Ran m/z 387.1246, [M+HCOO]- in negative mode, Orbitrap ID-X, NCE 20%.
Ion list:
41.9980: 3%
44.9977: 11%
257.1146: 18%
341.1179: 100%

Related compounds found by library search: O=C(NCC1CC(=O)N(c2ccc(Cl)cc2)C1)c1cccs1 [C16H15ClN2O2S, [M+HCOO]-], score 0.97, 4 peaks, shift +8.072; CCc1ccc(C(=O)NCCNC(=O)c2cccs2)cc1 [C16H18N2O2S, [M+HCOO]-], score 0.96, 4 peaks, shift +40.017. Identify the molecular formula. C16H18N6OS. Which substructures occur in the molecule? amide; thiophene; pyrazole. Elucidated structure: Cc1cc(C)n(-c2ccc(NCCNC(=O)c3cccs3)nn2)n1. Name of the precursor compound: N-(2-((6-(3,5-dimethyl-1H-pyrazol-1-yl)pyridazin-3-yl)amino)ethyl)thiophene-2-carboxamide.
